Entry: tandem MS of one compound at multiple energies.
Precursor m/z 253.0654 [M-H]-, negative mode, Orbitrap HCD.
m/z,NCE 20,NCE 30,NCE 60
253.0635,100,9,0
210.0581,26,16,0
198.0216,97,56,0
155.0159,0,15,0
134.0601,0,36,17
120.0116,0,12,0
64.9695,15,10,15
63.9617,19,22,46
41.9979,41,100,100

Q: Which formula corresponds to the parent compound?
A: C11H14N2O3S
Q: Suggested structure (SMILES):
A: Cc1ccc(S(=O)(=O)NC2CC2)cc1C(N)=O
